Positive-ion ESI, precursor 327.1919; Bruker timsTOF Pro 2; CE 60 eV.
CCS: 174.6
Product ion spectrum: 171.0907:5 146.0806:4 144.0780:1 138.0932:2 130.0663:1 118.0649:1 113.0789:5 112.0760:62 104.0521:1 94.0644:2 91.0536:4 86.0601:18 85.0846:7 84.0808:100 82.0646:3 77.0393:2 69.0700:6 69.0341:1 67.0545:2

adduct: [M+H]+
neutral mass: 326.1842
precursor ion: C16H27N2O5+
fragments: 171.0907 C11H11N2+; 146.0806 C6H12NO3+; 112.0760 C6H10NO+; 86.0601 C4H8NO+; 84.0808 C5H10N+; 82.0646 C5H8N+; 69.0700 C5H9+
diagnostic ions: 84.0808 = tetrahydropyridinium (piperidine type)
formula: C16H26N2O5
rdbe: 5
groups: carboxylic acid; amide; piperidine; morpholine
name: 2-[4-(1-butanoylpiperidine-3-carbonyl)morpholin-3-yl]acetic acid
smiles: CCCC(=O)N1CCCC(C(=O)N2CCOCC2CC(=O)O)C1
